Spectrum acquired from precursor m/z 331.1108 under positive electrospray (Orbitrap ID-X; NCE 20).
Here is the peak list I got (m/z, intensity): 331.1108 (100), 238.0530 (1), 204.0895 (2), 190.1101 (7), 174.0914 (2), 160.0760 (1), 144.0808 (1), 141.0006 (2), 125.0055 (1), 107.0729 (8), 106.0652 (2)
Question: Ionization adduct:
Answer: [M+H]+
Question: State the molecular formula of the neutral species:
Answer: C17H18N2O3S
Question: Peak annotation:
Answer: 190.1101 C11H14N2O+, 107.0729 C7H9N+
Question: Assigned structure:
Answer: c1cccc(S(=O)(=O)NCC2CC(=O)N(c3ccccc3)C2)c1
